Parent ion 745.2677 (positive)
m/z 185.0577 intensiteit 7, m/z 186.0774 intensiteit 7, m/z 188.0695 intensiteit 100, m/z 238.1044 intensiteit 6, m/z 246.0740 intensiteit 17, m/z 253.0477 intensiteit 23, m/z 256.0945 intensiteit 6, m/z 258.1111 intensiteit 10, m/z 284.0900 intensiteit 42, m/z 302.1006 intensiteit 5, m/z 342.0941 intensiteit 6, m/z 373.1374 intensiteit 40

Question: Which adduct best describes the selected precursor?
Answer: [2M+H]+
Question: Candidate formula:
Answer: C17H19F3N2O4
Question: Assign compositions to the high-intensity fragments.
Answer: 373.1374 C17H20F3N2O4+; 246.0740 C11H11F3NO2+; 185.0577 C10H8F3+
Question: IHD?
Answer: 8
Question: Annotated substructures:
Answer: carboxylic acid, amide, lactam, benzene ring, trifluoromethyl
Question: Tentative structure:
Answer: CN(CC(=O)O)C(=O)C1CCC(=O)N(C)C1c1ccc(C(F)(F)F)cc1
Question: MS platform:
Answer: Bruker timsTOF Pro 2
Question: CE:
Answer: 60 eV
Question: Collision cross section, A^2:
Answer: 270.8
